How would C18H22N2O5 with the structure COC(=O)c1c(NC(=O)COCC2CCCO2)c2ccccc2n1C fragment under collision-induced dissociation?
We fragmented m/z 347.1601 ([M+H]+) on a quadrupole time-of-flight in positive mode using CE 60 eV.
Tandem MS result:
"mass/charge","INTENSITY","Ion"
"85.0659","4.8","C5H9O+"
"102.0346","3.8",""
"103.0423","4.3",""
"103.0549","2.8",""
"115.0426","3.6",""
"115.0548","2.7","C9H7+"
"116.0510","15.1",""
"128.0499","6.4","C9H6N+"
"129.0461","12.4",""
"130.0661","14.9","C9H8N+"
"142.0534","88.0","C9H6N2+"
"145.0772","2.3","C9H9N2+"
"155.0611","4.4","C10H7N2+"
"156.0694","8.5","C10H8N2+"
"157.0769","77.6","C10H9N2+"
"158.0611","2.5","C10H8NO+"
"169.0767","6.4","C11H9N2+"
"170.0480","6.9","C10H6N2O+"
"185.0718","100.0","C11H9N2O+"
